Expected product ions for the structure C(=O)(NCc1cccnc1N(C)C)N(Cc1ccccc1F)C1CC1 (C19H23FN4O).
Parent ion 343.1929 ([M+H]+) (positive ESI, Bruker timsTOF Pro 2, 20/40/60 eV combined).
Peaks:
mass/charge: 92.0498; 94.0653; 108.0684; 108.0811; 109.0450; 121.0763; 123.0920; 135.0920; 166.1032; 178.0981; 192.0825; 343.1937
Int.: 39; 3; 3; 2; 38; 2; 51; 100; 3; 52; 3; 10
ann: C6H6N+; C6H8N+; C6H8N2+; -; C7H6F+; C7H9N2+; C7H11N2+; C8H11N2+; C10H13FN+; C9H12N3O+; C11H11FNO+; C19H24FN4O+
Collision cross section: 179.3
